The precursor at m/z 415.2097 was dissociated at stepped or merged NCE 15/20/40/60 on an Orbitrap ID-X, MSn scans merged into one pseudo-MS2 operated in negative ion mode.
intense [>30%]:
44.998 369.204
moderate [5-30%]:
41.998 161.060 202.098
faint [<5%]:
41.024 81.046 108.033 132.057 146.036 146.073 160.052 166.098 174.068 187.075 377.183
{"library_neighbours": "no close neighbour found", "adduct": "[M+HCOO]-", "neutral_mass": "370.2117", "formula": "C19H26N6O2", "groups": "amide; lactam; pyrazole", "smiles": "N(C(=O)Cc1c(C)nn(C)c1C)C1CC(=O)N(C2CC2)C1c1ccnn1C"}
